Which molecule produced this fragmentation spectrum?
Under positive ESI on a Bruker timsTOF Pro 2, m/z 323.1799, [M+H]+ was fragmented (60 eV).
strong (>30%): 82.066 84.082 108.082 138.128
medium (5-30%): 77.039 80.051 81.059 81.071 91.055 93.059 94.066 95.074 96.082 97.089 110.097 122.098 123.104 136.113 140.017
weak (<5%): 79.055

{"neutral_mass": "322.1715", "fragments": "138.128 C9H16N+, 110.097 C7H12N+, 108.082 C7H10N+, 84.082 C5H10N+, 82.066 C5H8N+", "diagnostic_ions": "84.082 = tetrahydropyridinium (piperidine type)", "formula": "C17H26N2O2S", "groups": "tertiary amine, aniline nitrogen, benzene ring, piperidine", "smiles": "C=C(C)CN1CCC(Nc2ccccc2S(=O)(=O)CC)CC1"}
